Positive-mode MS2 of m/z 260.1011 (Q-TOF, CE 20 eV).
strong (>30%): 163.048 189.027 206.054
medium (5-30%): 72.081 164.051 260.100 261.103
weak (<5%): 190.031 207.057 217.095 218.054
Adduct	[M+H]+
Neutral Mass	259.0932
Precursor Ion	C11H13F3N3O+
Fragments	218.054 C8H7F3N3O+, 206.054 C7H7F3N3O+, 189.027 C7H4F3N2O+, 163.048 C6H6F3N2+, 72.081 C4H10N+
Formula	C11H12F3N3O
Rdbe	6
Groups	urea, pyridine, trifluoromethyl
Smiles	O=C(NCC1CC1)Nc1cc(C(F)(F)F)ccn1
